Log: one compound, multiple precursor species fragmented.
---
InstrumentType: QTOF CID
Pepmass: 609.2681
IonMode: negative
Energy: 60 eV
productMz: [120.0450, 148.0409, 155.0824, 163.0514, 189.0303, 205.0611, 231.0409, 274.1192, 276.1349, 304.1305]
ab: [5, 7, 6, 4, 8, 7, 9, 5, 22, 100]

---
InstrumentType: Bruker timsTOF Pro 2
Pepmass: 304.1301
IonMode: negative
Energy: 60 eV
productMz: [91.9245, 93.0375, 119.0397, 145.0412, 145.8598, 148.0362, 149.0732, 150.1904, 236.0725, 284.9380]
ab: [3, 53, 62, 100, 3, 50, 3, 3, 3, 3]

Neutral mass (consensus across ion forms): 305.1377 from 609.2681 as [2M-H]-; 305.1374 from 304.1301 as [M-H]-
1. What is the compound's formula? C15H19N3O4
2. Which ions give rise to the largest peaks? from the [M-H]- precursor, 145.0412 C8H5N2O-; 119.0397 C7H5NO-
3. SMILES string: CC(C)(C)NC(=O)CNC(=O)c1ccc2c(c1)NC(=O)CO2
4. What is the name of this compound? N-tert-butyl-2-[(3-oxo-3,4-dihydro-2H-1,4-benzoxazin-6-yl)formamido]acetamide
